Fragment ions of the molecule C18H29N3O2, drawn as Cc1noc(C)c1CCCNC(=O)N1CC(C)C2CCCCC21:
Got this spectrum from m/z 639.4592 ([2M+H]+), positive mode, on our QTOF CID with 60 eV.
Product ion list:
#M/Z,height
320.2343,15
210.1219,3
198.1259,4
181.0976,51
166.1237,46
155.1195,5
140.1439,100
123.1173,11
109.0657,8
81.0703,8
